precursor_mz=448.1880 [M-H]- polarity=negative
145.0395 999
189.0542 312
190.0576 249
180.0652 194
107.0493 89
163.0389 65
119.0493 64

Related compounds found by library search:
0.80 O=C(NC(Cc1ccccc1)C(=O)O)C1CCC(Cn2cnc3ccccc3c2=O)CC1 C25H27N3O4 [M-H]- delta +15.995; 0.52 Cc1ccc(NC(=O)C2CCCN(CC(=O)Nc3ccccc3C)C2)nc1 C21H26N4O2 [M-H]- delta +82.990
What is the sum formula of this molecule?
C25H27N3O5
Which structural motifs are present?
carboxylic acid, amide, phenol, benzene ring, pyrimidine
Structure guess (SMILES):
O=C(NC(Cc1ccc(O)cc1)C(=O)O)C1CCC(Cn2cnc3ccccc3c2=O)CC1
Which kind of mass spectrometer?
Orbitrap ID-X
Energy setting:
45% (normalized)
